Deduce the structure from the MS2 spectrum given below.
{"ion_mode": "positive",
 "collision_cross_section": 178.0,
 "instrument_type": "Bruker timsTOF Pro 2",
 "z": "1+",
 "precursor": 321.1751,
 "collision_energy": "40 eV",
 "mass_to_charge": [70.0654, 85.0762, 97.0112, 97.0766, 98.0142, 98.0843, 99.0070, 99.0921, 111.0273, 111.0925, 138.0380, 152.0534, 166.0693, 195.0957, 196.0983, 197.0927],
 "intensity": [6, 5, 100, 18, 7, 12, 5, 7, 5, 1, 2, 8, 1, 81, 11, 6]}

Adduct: [M+H]+
Formula: C16H24N4OS
Smiles: CC(C)(C)c1nnc(CN2CCN(Cc3ccsc3)CC2)o1
